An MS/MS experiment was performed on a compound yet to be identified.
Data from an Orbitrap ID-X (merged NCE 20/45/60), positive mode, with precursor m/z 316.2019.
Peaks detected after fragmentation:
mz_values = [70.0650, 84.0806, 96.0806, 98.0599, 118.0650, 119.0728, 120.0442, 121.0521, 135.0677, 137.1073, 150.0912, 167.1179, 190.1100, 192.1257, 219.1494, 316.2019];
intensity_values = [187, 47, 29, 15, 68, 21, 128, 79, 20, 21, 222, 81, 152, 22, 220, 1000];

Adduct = [M+H]+
Neutral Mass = 315.1947
Precursor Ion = C18H26N3O2+
Fragments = 219.1494 C13H19N2O+, 150.0912 C9H12NO+, 70.0650 C4H8N+
Diagnostic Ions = 70.0650 = pyrrolinium (proline/pyrrolidine immonium)
Formula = C18H25N3O2
Groups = lactam; methoxy; tertiary amine; aniline nitrogen; benzene ring; piperazine
Smiles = COc1ccccc1N1CCN(C2CCN(C3CC3)C2=O)CC1
